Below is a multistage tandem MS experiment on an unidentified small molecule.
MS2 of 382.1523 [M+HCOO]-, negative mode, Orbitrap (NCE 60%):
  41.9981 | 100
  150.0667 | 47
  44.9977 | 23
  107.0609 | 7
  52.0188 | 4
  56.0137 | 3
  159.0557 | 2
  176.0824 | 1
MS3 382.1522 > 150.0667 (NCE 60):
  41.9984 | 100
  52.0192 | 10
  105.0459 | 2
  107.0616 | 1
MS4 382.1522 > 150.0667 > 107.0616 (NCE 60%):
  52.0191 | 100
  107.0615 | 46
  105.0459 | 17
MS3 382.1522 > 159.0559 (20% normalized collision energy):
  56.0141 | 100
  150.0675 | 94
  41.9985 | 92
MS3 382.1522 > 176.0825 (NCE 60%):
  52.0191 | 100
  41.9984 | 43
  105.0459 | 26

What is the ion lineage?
C19H20N5O4- -(C12H12N2O3)-> C7H8N3O- -(CHNO)-> C6H7N2-
C19H20N5O4- -(C10H13N3O3)-> C9H7N2O-
C19H20N5O4- -(C10H10N2O3)-> C9H10N3O-
What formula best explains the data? C18H19N5O2
Suggested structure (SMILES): CC(Cc1nc(-c2ccccc2)no1)NC(=O)c1n[nH]c2c1CCC2
